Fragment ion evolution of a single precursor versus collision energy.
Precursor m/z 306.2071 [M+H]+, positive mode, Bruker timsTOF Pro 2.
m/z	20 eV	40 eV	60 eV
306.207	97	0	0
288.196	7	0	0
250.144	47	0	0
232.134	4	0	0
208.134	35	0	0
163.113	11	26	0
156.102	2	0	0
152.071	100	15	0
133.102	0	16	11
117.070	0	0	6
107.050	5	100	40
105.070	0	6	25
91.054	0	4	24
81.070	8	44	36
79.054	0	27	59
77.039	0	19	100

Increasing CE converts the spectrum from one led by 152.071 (C8H10NO2+) to one led by 77.039 (C6H5+).
1. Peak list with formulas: 250.144 C14H20NO3+, 208.134 C12H18NO2+, 163.113 C11H15O+, 152.071 C8H10NO2+, 133.102 C10H13+, 107.050 C7H7O+, 105.070 C8H9+, 91.054 C7H7+
2. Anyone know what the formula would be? C18H27NO3
3. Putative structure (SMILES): CC(C)(C)c1ccc(OCC(=O)NC2CCC(O)CC2)cc1
